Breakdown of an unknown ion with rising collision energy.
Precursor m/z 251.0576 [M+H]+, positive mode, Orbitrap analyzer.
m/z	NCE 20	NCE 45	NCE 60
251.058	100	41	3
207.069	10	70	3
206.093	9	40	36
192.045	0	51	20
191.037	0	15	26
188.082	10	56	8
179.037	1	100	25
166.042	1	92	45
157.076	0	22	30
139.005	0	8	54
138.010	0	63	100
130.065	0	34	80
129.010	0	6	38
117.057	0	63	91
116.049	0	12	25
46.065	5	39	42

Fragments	207.069 C11H12ClN2+, 192.045 C10H9ClN2+, 191.037 C10H8ClN2+, 179.037 C9H8ClN2+, 157.076 C10H9N2+
Formula	C12H11ClN2O2
Name	1-(2-chlorophenyl)-5-ethyl-1H-pyrazole-4-carboxylic acid
Smiles	CCc1c(C(=O)O)cnn1-c1ccccc1Cl
